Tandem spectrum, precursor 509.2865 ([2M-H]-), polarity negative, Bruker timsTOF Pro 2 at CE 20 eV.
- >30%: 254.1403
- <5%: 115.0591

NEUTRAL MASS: 255.1471
FORMULA: C13H21NO4
